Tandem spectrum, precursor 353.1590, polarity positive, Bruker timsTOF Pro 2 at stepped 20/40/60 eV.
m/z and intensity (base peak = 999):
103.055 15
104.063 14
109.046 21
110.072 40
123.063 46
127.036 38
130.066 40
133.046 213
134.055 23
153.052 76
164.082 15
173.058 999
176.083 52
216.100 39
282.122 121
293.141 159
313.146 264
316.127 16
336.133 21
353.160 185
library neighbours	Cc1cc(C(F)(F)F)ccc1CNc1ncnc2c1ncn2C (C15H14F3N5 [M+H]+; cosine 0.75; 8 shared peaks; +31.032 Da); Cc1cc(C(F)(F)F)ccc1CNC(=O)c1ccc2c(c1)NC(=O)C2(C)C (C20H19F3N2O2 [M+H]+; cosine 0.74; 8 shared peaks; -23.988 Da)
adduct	[M+H]+
formula	C17H19F3N4O
smiles	Cc1cc(C(F)(F)F)ccc1CNC1CCN(c2cnn(C)c2)C1=O
